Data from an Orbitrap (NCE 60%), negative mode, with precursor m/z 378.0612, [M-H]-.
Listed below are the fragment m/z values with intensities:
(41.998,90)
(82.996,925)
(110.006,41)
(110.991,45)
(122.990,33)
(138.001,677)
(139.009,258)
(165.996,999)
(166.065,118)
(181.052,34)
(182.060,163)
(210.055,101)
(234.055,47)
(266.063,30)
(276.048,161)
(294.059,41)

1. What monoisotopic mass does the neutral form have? 379.0701
2. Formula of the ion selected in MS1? C21H16NO2S2-
3. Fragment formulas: 182.060 C12H8NO-; 165.996 C7H4NO2S-; 139.009 C6H5NOS-; 138.001 C6H4NOS-; 82.996 C4H3S-
4. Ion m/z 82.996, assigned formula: C4H3S-
5. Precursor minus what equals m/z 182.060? C9H8OS2
6. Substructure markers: 41.998 = cyanate
7. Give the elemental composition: C21H17NO2S2
8. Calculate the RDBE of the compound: 14
9. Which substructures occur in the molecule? amide; alcohol; benzene ring; thiophene
10. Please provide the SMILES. O=C(NCC(O)(c1ccsc1)c1cccs1)c1cccc2ccccc12
